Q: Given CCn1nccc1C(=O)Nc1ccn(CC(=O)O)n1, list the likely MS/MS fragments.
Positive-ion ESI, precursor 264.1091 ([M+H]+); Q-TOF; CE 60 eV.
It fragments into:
strong (>30%): 95.0245
medium (5-30%): 96.0562 122.0352 69.0454
weak (<5%): 79.0299 81.0453 94.0406
